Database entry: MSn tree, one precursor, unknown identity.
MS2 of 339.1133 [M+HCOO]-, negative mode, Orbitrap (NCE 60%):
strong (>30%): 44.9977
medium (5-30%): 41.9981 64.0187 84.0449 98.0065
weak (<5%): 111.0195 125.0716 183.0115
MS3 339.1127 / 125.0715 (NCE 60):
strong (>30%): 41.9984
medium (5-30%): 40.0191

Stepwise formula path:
C14H19N4O4S-, minus C8H10N2O3S gives C6H9N2O-
Formula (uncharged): C13H18N4O2S
Give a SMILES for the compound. CCc1onc(C)c1NC(=O)NC(C)c1ncc(C)s1
